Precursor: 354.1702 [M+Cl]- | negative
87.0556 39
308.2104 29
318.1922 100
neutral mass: 319.2008
formula: C16H25N5O2
fragments: 318.1922 C16H24N5O2-
smiles: C1CCC(Nc2nc3c(c(=O)n(C)c(=O)n3C)n2C(C)C)CC1
instrument: Orbitrap ID-X
collision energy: NCE 20%
